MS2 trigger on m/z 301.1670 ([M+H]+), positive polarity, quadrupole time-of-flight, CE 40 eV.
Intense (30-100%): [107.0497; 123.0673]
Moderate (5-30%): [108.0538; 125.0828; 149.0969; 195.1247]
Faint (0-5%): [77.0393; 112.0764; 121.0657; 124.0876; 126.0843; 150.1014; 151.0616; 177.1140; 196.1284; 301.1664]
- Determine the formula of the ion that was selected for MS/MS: C16H21N4O2+
- Which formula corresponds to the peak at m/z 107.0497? C7H7O+
- Diagnostic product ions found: 107.0497 = hydroxybenzyl, 77.0393 = phenyl
- Which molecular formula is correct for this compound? C16H20N4O2
- Sum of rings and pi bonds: 9
- SMILES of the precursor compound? CC(C)(Cc1ccc(O)cc1)C(=O)N1CCn2ncnc2C1
